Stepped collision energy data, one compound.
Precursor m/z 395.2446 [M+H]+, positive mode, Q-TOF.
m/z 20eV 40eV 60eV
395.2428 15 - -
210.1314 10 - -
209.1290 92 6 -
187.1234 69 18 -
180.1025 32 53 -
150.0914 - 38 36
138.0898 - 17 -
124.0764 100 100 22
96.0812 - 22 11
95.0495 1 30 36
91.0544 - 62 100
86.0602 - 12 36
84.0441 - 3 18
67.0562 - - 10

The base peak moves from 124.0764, C7H10NO+, at the lowest energy to 91.0544, C7H7+, at the highest.
FRAGMENTS: 209.1290 C11H17N2O2+; 187.1234 C12H15N2+; 180.1025 C10H14NO2+; 150.0914 C9H12NO+; 124.0764 C7H10NO+; 96.0812 C6H10N+; 95.0495 C6H7O+; 91.0544 C7H7+
FORMULA: C23H30N4O2
NAME: 1-[3-(1-benzyl-3,5-dimethyl-1H-pyrazol-4-yl)morpholin-4-yl]-2-(piperidin-4-ylidene)ethan-1-one
SMILES: Cc1nn(Cc2ccccc2)c(C)c1C1COCCN1C(=O)C=C1CCNCC1
